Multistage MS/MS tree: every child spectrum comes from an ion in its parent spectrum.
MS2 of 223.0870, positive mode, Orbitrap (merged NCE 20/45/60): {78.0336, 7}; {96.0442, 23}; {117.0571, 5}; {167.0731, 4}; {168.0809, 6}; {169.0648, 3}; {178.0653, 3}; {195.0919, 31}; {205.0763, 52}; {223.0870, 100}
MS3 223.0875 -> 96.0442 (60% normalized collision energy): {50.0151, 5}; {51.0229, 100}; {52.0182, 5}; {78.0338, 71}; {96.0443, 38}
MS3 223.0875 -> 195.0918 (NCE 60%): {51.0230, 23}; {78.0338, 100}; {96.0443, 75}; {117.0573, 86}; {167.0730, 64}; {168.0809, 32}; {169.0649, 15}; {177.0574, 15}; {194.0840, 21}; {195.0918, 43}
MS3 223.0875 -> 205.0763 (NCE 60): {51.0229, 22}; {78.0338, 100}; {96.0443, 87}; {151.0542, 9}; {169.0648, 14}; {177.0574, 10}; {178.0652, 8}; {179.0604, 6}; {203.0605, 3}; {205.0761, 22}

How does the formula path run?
C14H11N2O+ -(CO)-> C13H11N2+
C14H11N2O+ -(H2O)-> C14H9N2+
Precursor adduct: [M+H]+. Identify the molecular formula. C14H10N2O. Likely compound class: Indolines. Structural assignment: O=C1Nc2ccccc2C1=Cc1ccccn1.
